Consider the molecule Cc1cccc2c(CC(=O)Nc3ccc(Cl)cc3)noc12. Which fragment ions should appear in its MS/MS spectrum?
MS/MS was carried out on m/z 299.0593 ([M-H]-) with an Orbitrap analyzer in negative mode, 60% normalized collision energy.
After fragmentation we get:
	116.0499 / 0.15
	131.0369 / 0.06
	132.0447 / 0.17
	145.0524 / 0.04
	146.0603 / 1.00
	172.0394 / 0.02
